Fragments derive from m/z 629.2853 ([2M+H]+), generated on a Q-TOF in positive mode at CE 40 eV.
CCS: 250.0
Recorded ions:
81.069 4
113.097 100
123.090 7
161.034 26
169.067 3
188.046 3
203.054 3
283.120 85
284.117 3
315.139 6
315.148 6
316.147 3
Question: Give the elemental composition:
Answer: C16H18N4O3
Question: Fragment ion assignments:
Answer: 283.120 C15H15N4O2+; 123.090 C7H11N2+; 113.097 C7H13O+; 81.069 C6H9+
Question: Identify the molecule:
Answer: 4-[3-(1-methoxycyclohexyl)-1,2,4-oxadiazol-5-yl]-2,3-dihydro-1H-1,3-benzodiazol-2-one
Question: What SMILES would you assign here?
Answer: COC1(c2noc(-c3cccc4[nH]c(=O)[nH]c34)n2)CCCCC1
